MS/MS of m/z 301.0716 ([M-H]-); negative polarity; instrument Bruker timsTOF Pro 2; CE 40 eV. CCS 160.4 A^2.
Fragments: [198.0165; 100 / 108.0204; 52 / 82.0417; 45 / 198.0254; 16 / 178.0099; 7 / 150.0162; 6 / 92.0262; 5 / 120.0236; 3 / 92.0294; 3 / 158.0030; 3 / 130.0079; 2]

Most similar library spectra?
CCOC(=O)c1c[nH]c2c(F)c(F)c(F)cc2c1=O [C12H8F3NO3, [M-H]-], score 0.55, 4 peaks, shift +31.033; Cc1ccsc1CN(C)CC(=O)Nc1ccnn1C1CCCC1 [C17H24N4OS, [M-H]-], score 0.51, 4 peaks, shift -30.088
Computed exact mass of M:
302.0791
Provide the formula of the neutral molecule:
C12H10F4N4O
Determine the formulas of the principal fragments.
178.0099 C9H2F2NO-, 150.0162 C8H2F2N-, 108.0204 C4H2N3O-
What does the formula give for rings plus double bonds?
8
Proposed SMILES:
O=C(Nc1cc[nH]n1)NC(c1ccc(F)cc1)C(F)(F)F
Identity:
3-(1H-pyrazol-3-yl)-1-[(1S)-2,2,2-trifluoro-1-(4-fluorophenyl)ethyl]urea
